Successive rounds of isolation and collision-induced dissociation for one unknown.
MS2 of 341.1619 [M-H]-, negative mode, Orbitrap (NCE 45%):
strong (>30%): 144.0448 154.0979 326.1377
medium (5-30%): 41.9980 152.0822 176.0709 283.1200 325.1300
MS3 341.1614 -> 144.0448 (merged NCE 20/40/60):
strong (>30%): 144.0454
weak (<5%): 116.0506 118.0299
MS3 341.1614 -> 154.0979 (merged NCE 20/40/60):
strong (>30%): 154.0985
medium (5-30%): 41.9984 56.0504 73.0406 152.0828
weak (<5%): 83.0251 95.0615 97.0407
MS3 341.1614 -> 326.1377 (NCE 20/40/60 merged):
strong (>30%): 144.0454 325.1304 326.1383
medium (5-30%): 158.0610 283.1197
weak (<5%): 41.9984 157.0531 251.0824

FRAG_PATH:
C18H21N4O3- -(C9H15N3O2)-> C9H6NO-
C18H21N4O3- -(C11H9NO2)-> C7H12N3O-
C18H21N4O3- -(CH3)-> C17H18N4O3-
1. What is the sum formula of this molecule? C18H22N4O3
2. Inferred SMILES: COc1ccc2[nH]cc(CC(=O)N3CCC4C(C3)NC(=O)N4C)c2c1
